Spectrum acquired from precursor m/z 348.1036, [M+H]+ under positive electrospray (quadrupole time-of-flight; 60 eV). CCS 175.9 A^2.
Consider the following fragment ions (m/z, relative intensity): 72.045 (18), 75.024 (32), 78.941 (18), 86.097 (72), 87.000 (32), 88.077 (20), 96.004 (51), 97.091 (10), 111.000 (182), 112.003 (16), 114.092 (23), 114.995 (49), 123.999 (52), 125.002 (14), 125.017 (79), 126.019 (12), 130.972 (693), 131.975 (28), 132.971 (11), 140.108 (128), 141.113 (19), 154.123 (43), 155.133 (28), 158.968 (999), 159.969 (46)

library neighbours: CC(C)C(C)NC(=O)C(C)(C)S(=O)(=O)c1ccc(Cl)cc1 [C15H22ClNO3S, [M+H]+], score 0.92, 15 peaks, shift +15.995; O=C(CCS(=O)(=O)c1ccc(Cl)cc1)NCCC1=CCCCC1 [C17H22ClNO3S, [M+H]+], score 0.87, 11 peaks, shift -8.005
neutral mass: 347.0958
candidate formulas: C12H16F2N5O3P (+1.3 ppm), C15H22ClNO4S (+1.5 ppm), C11H20F2NO7P (+5.1 ppm), C10H20ClF2N5O2S (-8.9 ppm), C12H21F3NO3PS (+9.0 ppm); 87 CHNOPSFCl formulas within 10 ppm
formula: C15H22ClNO4S
fragments: 158.968 C6H4ClOS+; 140.108 C8H14NO+; 130.972 C5H4ClS+; 125.017 C7H6Cl+; 111.000 C6H4Cl+
smiles: CC(CO)C(C)NC(=O)C(C)(C)S(=O)(=O)c1ccc(Cl)cc1
